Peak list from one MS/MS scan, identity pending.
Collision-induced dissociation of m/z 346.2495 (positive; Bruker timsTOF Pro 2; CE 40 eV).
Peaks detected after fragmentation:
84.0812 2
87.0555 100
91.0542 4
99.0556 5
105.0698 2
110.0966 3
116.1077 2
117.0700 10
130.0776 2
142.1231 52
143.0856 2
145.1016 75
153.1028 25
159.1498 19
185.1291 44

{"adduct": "[M+H]+", "neutral_mass": "345.2416", "precursor_ion": "C20H32N3O2+", "fragments": "185.1291 C9H17N2O2+; 159.1498 C8H19N2O+; 153.1028 C8H13N2O+; 145.1016 C11H13+; 142.1231 C8H16NO+; 117.0700 C9H9+; 99.0556 C4H7N2O+; 87.0555 C3H7N2O+", "diagnostic_ions": "91.0542 = benzyl/tropylium, 84.0812 = tetrahydropyridinium (piperidine type)", "formula": "C20H31N3O2", "name": "3-[2-(4-methoxypiperidin-1-yl)ethyl]-1-{6,7,8,9-tetrahydro-5H-benzo[7]annulen-5-yl}urea", "smiles": "COC1CCN(CCNC(=O)NC2CCCCc3ccccc32)CC1"}
